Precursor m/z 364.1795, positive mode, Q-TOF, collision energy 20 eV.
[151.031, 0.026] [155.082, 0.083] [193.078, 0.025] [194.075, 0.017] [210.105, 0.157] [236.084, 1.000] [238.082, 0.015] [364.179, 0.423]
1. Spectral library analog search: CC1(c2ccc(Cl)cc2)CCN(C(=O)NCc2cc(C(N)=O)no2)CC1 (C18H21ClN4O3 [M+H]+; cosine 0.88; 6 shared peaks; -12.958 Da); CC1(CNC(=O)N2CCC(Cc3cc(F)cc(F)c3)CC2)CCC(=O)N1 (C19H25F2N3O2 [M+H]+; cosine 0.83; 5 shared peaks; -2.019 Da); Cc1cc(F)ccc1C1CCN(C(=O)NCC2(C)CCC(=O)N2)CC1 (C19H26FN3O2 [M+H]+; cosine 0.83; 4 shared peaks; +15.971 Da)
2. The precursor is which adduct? [M+H]+
3. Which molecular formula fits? C19H26ClN3O2
4. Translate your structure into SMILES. CN1CC(CNC(=O)N2CCC(C)(c3cccc(Cl)c3)CC2)CC1=O
